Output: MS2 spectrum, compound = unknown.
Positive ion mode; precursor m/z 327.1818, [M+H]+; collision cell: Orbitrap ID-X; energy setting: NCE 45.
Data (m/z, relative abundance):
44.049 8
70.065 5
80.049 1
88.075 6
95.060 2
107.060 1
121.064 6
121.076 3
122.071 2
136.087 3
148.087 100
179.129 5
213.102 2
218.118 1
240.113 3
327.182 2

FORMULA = C18H22N4O2
RDBE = 10
SMILES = COc1cccc(CC(=O)N(C)C2CN(c3ccc(C)nn3)C2)c1
